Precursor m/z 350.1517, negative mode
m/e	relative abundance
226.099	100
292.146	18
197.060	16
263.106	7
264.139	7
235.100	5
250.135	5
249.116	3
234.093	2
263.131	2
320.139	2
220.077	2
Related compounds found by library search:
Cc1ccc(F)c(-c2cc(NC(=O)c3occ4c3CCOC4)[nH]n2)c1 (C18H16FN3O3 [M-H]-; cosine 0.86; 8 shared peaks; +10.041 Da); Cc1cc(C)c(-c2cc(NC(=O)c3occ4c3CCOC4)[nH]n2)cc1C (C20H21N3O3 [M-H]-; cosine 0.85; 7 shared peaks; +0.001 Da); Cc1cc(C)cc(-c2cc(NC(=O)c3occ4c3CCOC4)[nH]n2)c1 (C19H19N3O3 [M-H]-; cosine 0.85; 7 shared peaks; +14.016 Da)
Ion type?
[M-H]-
Calc. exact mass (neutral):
351.1583
Give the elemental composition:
C20H21N3O3
Note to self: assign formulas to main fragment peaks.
292.146 C18H18N3O-, 250.135 C16H16N3-, 226.099 C13H12N3O-
Connectivity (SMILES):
CCCc1ccc(-c2cc(NC(=O)c3occ4c3CCOC4)[nH]n2)cc1
Q: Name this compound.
N-[3-(4-propylphenyl)-1H-pyrazol-5-yl]-4H,6H,7H-furo[3,4-c]pyran-1-carboxamide
Instrument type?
Bruker timsTOF Pro 2
CE:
40 eV
Collision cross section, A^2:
198.1
